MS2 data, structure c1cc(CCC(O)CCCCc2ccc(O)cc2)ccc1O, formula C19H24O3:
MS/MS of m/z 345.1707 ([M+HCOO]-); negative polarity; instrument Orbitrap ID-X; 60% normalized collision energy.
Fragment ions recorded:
above 30% of base peak	44.9978 106.0422 [C7H6O-] 121.0656 [C8H9O-] 177.0916 [C11H13O2-] 299.1641 [C19H23O3-]
5-30%	93.0346 [C6H5O-]
